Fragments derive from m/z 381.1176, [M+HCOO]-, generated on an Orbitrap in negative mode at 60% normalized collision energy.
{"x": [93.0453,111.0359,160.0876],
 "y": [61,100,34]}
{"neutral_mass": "336.1198", "candidate_formulas": "C15H26Cl2N2S (+0.1 ppm), C16H15F3N4O (-1.2 ppm), C11H13FN10O2 (-3.9 ppm); 35 CHNOPSFCl formulas within 5 ppm", "formula": "C16H15F3N4O", "fragments": "160.0876 C9H10N3-, 111.0359 C5H4FN2-, 93.0453 C5H5N2-", "groups": "urea; benzene ring; pyridine; piperazine; aryl fluoride", "smiles": "O=C(Nc1cc(F)cc(F)c1)N1CCN(c2ncccc2F)CC1"}
